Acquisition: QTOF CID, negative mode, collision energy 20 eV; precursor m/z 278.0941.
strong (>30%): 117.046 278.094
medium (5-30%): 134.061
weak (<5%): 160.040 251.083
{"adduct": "[M-H]-", "formula": "C16H13N3O2", "fragments": "134.061 C8H8NO-; 117.046 C7H5N2-", "smiles": "O=C(Nc1cccc2c1CCO2)c1cnn2ccccc12", "name": "N-(2,3-dihydro-1-benzofuran-4-yl)pyrazolo[1,5-a]pyridine-3-carboxamide"}
